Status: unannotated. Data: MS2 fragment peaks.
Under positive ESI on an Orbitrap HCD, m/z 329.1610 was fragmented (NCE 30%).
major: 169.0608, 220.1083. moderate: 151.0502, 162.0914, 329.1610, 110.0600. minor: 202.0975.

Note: [M+H]+ assumed; M = 329.1610 - 1.0073 = 328.1537 Da.
Entry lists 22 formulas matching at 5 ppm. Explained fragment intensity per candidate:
C9H22ClFN8O2 -0.3 ppm, 84%
C17H20N4O3 +0.6 ppm, 100%
C10H20N10OS -1.5 ppm, 98%
C14H21FN4O4 -2.9 ppm, 98%
C14H27ClF2N2S -4.4 ppm, 82%
Parsimony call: C17H20N4O3 (+0.6 ppm, RDBE 10) beats C10H20N10OS, which covers the fragments equally but needs more heteroatom kinds.
Given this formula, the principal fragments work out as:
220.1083 C11H14N3O2+, loss of C6H7NO
202.0975 C11H12N3O+, loss of C6H9NO2
162.0914 C10H12NO+, loss of C7H9N3O2
151.0502 C7H7N2O2+, loss of C10H14N2O
110.0600 C6H8NO+, loss of C11H13N3O2
Substructures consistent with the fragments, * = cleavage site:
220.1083 *C1CCN(C(=O)c2cc3n(n2)CCCO3)C1
162.0914 *CCC(C*)Oc1cccc(C)n1
151.0502 *C(=O)c1cc2n(n1)CCCO2
110.0600 *Oc1cccc(C)n1
Solution: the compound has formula C17H20N4O3 and SMILES N1(C(=O)c2cc3n(n2)CCCO3)CCC(Oc2cccc(C)n2)C1.
